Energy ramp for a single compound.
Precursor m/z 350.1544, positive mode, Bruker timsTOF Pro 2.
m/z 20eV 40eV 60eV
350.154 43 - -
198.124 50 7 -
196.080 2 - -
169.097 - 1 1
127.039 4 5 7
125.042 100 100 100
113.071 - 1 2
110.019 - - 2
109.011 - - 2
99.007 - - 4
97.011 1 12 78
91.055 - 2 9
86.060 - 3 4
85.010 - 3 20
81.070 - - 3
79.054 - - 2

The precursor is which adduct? [M+H]+. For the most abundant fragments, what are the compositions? 198.124 C9H16N3O2+; 125.042 C7H9S+; 85.010 C4H5S+. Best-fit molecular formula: C17H23N3O3S. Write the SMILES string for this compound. CC(C)c1nnc(C2CN(C(=O)C(C)(C)c3cccs3)CCO2)o1. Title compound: 2-methyl-1-{2-[5-(propan-2-yl)-1,3,4-oxadiazol-2-yl]morpholin-4-yl}-2-(thiophen-2-yl)propan-1-one.
